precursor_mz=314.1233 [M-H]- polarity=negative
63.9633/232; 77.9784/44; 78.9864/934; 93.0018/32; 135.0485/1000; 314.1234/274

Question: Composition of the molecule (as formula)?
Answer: C15H22FNO3S
Question: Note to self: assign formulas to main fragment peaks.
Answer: 135.0485 C5H11O2S-, 78.9864 CH3O2S-, 63.9633 O2S-
Question: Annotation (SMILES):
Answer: CC(C)(NC(=O)CS(=O)(=O)CC(C)C)c1cccc(F)c1
Question: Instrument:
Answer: Bruker timsTOF Pro 2
Question: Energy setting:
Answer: 20/40/60 eV combined
Question: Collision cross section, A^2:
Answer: 172.9
